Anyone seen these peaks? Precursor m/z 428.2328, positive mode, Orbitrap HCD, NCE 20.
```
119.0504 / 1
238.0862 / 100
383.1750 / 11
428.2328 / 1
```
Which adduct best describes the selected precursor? [M+H]+. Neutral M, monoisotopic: 427.2260. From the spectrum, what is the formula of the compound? C27H29N3O2. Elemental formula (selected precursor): C27H30N3O2+. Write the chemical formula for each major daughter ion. 383.1750 C25H23N2O2+, 238.0862 C15H12NO2+. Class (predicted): Anilides. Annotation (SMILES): Cc1ccccc1C(=O)Nc1ccc(C(=O)N2CCCC(N(C)C)c3ccccc32)cc1. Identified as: Mozavaptan.
